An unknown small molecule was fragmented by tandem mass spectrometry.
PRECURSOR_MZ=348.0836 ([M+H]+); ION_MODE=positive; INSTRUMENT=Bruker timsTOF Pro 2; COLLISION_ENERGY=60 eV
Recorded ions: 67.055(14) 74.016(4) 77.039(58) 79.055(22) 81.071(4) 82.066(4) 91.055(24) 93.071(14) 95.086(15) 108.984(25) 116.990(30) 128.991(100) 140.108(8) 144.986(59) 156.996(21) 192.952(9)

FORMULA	C15H19ClFNO3S
GROUPS	sulfonamide, benzene ring, aryl fluoride, aryl chloride
SMILES	O=S(=O)(NCC1CCOC2(CCC2)C1)c1ccc(Cl)cc1F
